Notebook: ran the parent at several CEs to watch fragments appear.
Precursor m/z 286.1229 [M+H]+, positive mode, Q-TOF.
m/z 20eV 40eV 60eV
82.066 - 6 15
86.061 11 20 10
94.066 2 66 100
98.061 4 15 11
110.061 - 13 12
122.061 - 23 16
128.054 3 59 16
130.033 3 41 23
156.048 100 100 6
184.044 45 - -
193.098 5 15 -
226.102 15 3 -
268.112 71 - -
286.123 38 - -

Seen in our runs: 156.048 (C7H10NOS+) tops the low-energy scan, 94.066 (C6H8N+) tops the high-energy scan.
Peak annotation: 268.112 C12H18N3O2S+; 226.102 C10H16N3OS+; 193.098 C10H13N2O2+; 184.044 C8H10NO2S+; 156.048 C7H10NOS+; 130.033 C5H8NOS+; 128.054 C6H10NS+; 122.061 C7H8NO+. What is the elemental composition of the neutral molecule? C12H19N3O3S. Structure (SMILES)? CC(=O)NCCNC(=O)C1CSC2(C)CCC(=O)N12.
